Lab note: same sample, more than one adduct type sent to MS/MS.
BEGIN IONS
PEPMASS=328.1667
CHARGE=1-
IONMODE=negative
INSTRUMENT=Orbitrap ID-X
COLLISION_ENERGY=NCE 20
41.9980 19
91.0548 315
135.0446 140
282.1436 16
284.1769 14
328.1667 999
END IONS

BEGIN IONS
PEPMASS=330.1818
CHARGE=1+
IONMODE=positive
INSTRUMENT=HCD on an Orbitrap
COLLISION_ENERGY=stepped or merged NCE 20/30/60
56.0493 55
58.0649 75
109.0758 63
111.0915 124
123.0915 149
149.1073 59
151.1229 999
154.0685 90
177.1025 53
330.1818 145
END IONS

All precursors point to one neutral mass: 329.1740 from 328.1667 as [M-H]-; 329.1745 from 330.1818 as [M+H]+.
FORMULA: C18H23N3O3
FRAGMENTS: from the [M+H]+ precursor, 151.1229 C9H15N2+, 123.0915 C7H11N2+, 111.0915 C6H11N2+, 109.0758 C6H9N2+, 58.0649 C3H8N+
SMILES: CCC(NC(=O)Cc1cccc(C(=O)O)c1)c1c(C)nn(C)c1C
